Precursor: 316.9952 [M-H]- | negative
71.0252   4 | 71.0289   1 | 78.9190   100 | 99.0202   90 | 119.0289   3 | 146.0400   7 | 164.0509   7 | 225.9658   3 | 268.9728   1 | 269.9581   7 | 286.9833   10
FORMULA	C11H12BrFN2O3
DIAGNOSTIC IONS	78.9190 = bromide
GROUPS	amide, alcohol, benzene ring, aryl fluoride, aryl bromide
SMILES	Cc1c(Br)cc(F)cc1C(=O)NC(CO)C(N)=O
INSTRUMENT	Bruker timsTOF Pro 2
COLLISION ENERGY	40 eV
CCS	158.9
